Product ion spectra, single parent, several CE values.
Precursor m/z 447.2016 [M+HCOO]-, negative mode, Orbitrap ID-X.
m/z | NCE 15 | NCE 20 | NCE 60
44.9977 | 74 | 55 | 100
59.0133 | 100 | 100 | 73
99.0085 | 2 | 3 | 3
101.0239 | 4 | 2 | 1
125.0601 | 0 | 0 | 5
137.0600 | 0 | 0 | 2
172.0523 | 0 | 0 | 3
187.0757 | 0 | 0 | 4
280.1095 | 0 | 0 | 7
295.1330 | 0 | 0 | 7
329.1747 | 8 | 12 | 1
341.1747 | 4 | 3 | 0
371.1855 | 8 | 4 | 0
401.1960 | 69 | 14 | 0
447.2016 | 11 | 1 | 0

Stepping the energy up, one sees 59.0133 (C2H3O2-) lose its lead to 44.9977 (CHO2-).
Q: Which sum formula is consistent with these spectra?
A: C23H30O6
Q: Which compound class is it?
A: Steroids and steroid derivatives / Pregnane steroids
Q: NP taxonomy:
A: Terpenoids; Steroids; Pregnane steroids
Q: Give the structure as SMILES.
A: CC(=O)OCC(=O)C1(O)CCC2C3CCC4=CC(=O)C=CC4(C)C3C(O)CC21C
Q: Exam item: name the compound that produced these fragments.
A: prednisolone acetate
Q: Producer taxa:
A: Rehmannia glutinosa
